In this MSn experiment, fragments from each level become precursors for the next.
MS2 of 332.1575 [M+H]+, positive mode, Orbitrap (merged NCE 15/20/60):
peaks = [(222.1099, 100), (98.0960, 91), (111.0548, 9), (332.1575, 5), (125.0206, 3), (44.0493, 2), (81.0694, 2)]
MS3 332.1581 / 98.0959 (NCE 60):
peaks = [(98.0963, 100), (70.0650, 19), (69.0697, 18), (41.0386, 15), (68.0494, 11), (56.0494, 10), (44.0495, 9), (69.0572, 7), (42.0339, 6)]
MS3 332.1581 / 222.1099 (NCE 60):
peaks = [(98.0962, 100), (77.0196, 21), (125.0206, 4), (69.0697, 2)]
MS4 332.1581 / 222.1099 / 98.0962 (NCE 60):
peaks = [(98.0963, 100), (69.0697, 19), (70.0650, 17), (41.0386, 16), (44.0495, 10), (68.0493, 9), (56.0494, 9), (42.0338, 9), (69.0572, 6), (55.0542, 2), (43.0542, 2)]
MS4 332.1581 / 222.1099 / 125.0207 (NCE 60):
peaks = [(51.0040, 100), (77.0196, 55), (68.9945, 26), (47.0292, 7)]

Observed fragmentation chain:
C15H21F3N3O2+, minus C9H9F3N2O2 gives C6H12N+
C15H21F3N3O2+, minus C5H6N2O gives C10H15F3NO+, minus C4H3F3O gives C6H12N+
C15H21F3N3O2+, minus C5H6N2O gives C10H15F3NO+, minus C6H11N gives C4H4F3O+
Q: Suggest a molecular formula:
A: C15H20F3N3O2
Q: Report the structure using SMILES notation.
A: O(CC1CCN(C(=O)CCC(F)(F)F)CC1)c1ccc(C)nn1
